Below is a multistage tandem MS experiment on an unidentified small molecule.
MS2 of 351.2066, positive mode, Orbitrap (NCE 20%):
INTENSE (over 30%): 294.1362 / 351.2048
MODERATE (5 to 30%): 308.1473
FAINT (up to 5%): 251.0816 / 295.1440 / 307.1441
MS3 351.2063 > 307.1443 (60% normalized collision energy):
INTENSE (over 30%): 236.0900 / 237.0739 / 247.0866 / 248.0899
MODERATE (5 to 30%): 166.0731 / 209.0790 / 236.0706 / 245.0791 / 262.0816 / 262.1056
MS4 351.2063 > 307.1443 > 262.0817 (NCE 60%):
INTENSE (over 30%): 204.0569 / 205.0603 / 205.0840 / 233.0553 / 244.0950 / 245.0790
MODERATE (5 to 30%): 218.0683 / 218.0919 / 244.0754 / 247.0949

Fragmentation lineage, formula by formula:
C22H27N2O2+ -(C3H8)-> C19H19N2O2+
Q: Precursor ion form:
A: [M+H]+
Q: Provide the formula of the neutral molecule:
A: C22H26N2O2
Q: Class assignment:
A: Anthraquinones
Q: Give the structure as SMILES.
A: C1(=O)c2ccccc2C(=O)c2c(NCCCC)ccc(NCCCC)c21
Q: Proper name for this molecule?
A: Solvent blue 35
